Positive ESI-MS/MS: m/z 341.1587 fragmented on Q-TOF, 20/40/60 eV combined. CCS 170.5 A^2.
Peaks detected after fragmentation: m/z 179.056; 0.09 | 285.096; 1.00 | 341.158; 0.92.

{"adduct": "[M+Na]+", "formula": "C16H22N4O3", "precursor_ion": "C16H22N4NaO3+", "fragments": "285.096 C12H14N4NaO3+", "smiles": "Cn1cnn(CC(=O)NCc2ccccc2OC(C)(C)C)c1=O"}
